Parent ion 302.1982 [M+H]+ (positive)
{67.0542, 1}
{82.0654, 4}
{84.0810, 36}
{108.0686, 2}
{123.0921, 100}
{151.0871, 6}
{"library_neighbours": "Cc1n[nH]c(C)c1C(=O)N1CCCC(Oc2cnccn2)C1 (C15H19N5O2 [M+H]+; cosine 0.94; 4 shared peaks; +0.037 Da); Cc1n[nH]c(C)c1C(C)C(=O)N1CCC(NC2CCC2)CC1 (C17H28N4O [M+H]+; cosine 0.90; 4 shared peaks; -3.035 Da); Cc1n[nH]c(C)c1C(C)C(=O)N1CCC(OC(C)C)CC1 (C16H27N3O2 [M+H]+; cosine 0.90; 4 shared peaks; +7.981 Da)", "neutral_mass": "301.1903", "candidate_formulas": "C13H24FN5O2 (-1.6 ppm), C16H23N5O (+2.2 ppm), C15H28ClN3O (-3.9 ppm), C11H23F4N5 (+6.5 ppm); 10 CHNOPSFCl formulas within 10 ppm", "formula": "C16H23N5O", "precursor_ion": "C16H24N5O+", "diagnostic_ions": "84.0810 = tetrahydropyridinium (piperidine type)", "smiles": "Cc1nn(C)c(C)c1CC(=O)N1CCCC(n2ccnc2)C1", "name": "1-[3-(1H-imidazol-1-yl)piperidin-1-yl]-2-(1,3,5-trimethyl-1H-pyrazol-4-yl)ethan-1-one", "instrument": "Bruker timsTOF Pro 2", "collision_energy": "60 eV", "ccs": "164.3"}
